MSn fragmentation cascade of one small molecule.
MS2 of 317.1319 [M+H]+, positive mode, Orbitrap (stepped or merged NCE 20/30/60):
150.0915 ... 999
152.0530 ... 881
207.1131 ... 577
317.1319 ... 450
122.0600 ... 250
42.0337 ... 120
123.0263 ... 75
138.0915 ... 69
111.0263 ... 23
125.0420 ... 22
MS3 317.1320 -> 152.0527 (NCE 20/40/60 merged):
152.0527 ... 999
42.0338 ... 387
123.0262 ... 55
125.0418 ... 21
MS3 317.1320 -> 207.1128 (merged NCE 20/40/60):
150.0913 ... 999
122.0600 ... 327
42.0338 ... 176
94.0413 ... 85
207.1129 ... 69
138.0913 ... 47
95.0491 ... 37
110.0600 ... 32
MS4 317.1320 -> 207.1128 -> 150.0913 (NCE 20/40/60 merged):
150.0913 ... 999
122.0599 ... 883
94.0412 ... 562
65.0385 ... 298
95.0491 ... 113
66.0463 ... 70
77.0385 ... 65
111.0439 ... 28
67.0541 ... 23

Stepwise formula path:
C17H21N2O2S+ -(C9H11NO2)-> C8H10NS+
C17H21N2O2S+ -(C6H6S)-> C11H15N2O2+ -(C2H3NO)-> C9H12NO+
Question: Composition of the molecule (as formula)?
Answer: C17H20N2O2S
Question: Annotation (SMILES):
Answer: CCOc1ccc(NC(=O)CN2CCc3sccc3C2)cc1
